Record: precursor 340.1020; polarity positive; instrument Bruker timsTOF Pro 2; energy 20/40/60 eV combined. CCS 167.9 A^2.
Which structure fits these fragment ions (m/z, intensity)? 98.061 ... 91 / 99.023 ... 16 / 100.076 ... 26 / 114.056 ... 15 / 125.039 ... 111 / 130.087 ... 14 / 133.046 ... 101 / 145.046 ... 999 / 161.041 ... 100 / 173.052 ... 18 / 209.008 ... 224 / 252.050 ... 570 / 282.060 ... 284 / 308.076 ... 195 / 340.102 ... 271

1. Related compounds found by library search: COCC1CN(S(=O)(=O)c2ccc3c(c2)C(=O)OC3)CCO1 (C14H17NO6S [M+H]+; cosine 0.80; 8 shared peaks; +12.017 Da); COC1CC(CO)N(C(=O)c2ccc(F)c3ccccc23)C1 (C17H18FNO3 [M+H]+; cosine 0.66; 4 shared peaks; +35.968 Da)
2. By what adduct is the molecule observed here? [M+H]+
3. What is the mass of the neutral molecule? 339.0941
4. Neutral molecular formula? C16H18FNO4S
5. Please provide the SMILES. N1(S(=O)(=O)c2ccc3ccccc3c2F)CCOC(COC)C1
